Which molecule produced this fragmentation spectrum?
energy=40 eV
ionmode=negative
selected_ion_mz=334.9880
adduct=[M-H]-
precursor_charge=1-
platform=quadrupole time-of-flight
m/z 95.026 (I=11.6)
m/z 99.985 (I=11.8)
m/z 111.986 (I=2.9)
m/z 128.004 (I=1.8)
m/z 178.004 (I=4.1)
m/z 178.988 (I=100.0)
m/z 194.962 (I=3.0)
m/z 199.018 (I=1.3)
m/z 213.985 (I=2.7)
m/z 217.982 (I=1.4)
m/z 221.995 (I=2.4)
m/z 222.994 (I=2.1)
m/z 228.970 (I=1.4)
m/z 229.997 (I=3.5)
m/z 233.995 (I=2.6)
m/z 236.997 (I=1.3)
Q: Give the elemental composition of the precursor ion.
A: C12H7ClF3N2O2S-
Q: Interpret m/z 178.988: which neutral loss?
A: C5H4N2O2S
Q: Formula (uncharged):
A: C12H8ClF3N2O2S
Q: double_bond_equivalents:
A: 8
Q: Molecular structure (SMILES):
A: O=C(NCc1csc(=O)[nH]1)c1ccc(Cl)cc1C(F)(F)F
Q: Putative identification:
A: 4-chloro-N-[(2-oxo-2,3-dihydro-1,3-thiazol-4-yl)methyl]-2-(trifluoromethyl)benzamide
